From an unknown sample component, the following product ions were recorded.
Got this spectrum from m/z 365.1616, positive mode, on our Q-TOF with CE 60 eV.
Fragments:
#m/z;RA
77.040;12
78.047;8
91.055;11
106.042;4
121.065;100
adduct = [M+H]+
formula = C20H20N4O3
name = 2-[2-(4-methoxyphenyl)ethyl]-5-[3-(propan-2-yl)-[1,2]oxazolo[5,4-b]pyridin-5-yl]-1,3,4-oxadiazole
smiles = COc1ccc(CCc2nnc(-c3cnc4onc(C(C)C)c4c3)o2)cc1
